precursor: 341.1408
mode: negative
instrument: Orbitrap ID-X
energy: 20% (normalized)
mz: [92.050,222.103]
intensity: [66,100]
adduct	[M-H]-
neutral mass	342.1481
formula	C21H18N4O
smiles	Cc1ccn2cc(-c3cccc(NC(=O)Nc4ccccc4)c3)nc2c1
